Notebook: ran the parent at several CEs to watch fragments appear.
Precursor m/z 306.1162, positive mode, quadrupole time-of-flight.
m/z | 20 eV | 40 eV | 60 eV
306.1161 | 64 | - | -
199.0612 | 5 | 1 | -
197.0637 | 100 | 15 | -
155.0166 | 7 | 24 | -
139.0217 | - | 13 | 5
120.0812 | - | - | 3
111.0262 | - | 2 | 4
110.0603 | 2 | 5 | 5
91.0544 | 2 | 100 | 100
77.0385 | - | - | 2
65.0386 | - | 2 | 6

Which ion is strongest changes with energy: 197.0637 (C10H13O2S+) at the low end, 91.0544 (C7H7+) at the high end.
{"adduct": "[M+H]+", "fragments": "197.0637 C10H13O2S+, 155.0166 C7H7O2S+, 139.0217 C7H7OS+, 91.0544 C7H7+", "formula": "C16H19NO3S", "smiles": "Cc1cccc(S(=O)(=O)CCCOc2ccc(C)nc2)c1"}
